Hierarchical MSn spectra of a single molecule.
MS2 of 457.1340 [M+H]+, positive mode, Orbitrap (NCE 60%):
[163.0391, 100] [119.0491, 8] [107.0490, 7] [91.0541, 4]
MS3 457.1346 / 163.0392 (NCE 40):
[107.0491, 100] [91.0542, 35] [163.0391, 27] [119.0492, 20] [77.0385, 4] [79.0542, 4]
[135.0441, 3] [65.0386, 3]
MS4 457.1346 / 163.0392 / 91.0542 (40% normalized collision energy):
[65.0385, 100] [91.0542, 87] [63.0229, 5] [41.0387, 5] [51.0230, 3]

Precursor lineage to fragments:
C20H25O12+, minus C11H18O9 gives C9H7O3+
- What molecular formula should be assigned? C20H24O12
- Origin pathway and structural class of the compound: Shikimates and Phenylpropanoids / Coumarins / Simple coumarins
- Give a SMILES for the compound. O=c1ccc2ccc(OC3OC(COC4OCC(O)(CO)C4O)C(O)C(O)C3O)cc2o1
- Title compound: apiosylskimmin
- Which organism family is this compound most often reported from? Apiaceae
